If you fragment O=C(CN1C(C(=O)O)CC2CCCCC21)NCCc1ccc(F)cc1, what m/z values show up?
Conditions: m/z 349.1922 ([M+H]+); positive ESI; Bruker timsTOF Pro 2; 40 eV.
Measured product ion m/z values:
74.024 32 C2H4NO2+
81.070 108 C6H9+
88.040 112 C3H6NO2+
91.054 28 C7H7+
95.086 44 C7H11+
107.085 29 C8H11+
109.102 136 C8H13+
123.061 151 C8H8F+
136.113 402
138.128 36 C9H16N+
140.088 53 C8H11FN+
154.123 124 C9H16NO+
166.103 34
182.118 999
223.125 324 C12H16FN2O+
303.188 486 C18H24FN2O+
Ion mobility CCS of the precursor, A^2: 178.3
